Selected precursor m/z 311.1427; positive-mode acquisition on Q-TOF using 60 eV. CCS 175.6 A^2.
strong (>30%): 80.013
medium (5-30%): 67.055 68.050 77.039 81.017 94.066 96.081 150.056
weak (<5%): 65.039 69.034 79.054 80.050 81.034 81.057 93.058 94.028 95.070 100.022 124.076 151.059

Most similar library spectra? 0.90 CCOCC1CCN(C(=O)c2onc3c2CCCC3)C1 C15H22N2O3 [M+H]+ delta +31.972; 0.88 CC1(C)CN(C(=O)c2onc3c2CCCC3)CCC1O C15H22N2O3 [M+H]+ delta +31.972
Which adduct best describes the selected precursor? [M+H]+
Formula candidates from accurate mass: C15H22N2O3S (+1.0 ppm), C20H19FO2 (-4.8 ppm), C11H24ClN4O2P (+9.3 ppm); 38 CHNOPSFCl formulas within 10 ppm
Elemental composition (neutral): C15H22N2O3S
Product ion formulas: 150.056 C8H8NO2+, 94.066 C6H8N+, 80.013 C4H2NO+
Can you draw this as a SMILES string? CCOC1CC(NC(=O)c2onc3c2CCCC3)C1SC
